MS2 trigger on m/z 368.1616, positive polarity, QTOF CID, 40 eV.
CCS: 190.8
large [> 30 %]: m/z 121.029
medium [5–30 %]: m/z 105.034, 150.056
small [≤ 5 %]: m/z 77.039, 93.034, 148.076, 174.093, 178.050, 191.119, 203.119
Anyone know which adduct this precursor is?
[M+H]+
Exact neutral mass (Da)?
367.1532
Major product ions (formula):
191.119 C11H15N2O+; 150.056 C8H8NO2+; 121.029 C7H5O2+; 105.034 C7H5O+
Neutral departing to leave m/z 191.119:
C9H7NO3
Neutral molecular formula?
C20H21N3O4
Rings/DBs:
12
Connectivity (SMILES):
c1ccccc1C(=O)N1CCN(C(=O)c2ccccc2OCC(N)=O)CC1
